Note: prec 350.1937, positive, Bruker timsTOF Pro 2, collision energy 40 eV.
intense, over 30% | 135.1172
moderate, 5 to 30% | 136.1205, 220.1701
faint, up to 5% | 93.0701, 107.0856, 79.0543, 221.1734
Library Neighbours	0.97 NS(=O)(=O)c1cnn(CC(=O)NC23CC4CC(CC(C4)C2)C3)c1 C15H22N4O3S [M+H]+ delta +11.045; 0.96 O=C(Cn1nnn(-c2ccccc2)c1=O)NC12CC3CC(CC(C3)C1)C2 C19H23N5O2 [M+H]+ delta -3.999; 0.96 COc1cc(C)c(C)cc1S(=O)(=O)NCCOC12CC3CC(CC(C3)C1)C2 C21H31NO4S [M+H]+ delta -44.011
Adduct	[M+H]+
Candidate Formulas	C20H25F2NO2 (+3.1 ppm), C14H28ClN5O3 (-4.7 ppm), C16H32NO3PS (+6.8 ppm), C15H23F4N5 (-7.3 ppm), C12H27N7O3S (-9.1 ppm); 32 CHNOPSFCl formulas within 10 ppm
Formula	C20H25F2NO2
Fragments	220.1701 C14H22NO+; 135.1172 C10H15+; 107.0856 C8H11+; 93.0701 C7H9+
Smiles	CC(COc1ccc(F)cc1F)NC(=O)C12CC3CC(CC(C3)C1)C2
